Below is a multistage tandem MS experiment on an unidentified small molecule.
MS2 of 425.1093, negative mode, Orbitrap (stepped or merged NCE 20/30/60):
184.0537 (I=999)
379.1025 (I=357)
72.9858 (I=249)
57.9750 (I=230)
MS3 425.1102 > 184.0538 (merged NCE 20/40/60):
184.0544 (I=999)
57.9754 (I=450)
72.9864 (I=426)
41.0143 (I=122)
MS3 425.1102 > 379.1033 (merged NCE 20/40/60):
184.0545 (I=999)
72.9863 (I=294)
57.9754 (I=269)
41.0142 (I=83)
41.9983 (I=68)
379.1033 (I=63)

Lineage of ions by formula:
C18H19F2N4O4S- -(CH2O2)-> C17H17F2N4O2S-
- which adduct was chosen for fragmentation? [M+HCOO]-
- Give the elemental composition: C17H18F2N4O2S
- SMILES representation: O=C(Nc1nnc(C2CCOCC2)s1)NC1CC1c1c(F)cccc1F
